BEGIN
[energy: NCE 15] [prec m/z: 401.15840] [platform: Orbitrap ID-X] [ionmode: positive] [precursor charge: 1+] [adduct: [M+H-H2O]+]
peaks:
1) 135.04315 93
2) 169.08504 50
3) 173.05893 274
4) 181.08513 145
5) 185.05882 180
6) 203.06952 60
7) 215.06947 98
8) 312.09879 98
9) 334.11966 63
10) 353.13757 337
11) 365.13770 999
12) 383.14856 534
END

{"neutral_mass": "418.1628", "precursor_ion": "C22H25O7+", "neutral_losses": "H2O (water) to 383.14856, H4O2 (two waters) to 365.13770", "formula": "C22H26O8", "rdbe": "10", "groups": "alcohol, methoxy, benzene ring", "name": "Picropodophyllol", "smiles": "COc1cc(C2c3cc4c(cc3C(O)C(CO)C2CO)OCO4)cc(OC)c1OC"}
